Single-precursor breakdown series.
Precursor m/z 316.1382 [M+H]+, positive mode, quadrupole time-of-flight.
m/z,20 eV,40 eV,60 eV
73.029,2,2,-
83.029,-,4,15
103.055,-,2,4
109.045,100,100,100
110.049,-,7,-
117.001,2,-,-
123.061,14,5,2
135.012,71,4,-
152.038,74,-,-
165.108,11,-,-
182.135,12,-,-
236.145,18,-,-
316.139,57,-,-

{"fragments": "236.145 C14H19FNO+; 182.135 C11H17FN+; 165.108 C11H14F+; 152.038 C4H10NO3S+; 135.012 C4H7O3S+; 123.061 C8H8F+; 109.045 C7H6F+", "formula": "C15H22FNO3S", "smiles": "CC(C)C(Cc1ccc(F)cc1)NC(=O)CCS(C)(=O)=O"}
